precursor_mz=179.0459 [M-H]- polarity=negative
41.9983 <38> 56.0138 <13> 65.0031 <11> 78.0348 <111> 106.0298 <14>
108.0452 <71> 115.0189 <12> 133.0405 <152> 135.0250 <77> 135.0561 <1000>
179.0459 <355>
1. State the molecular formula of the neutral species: C8H8N2O3
2. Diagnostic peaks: 41.9983 = cyanate
3. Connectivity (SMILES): O=C(NCC(=O)O)c1cccnc1
4. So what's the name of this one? Nicotinuric acid
5. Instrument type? Orbitrap ID-X, MSn scans merged into one pseudo-MS2
6. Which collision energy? stepped or merged NCE 20/30/40/60
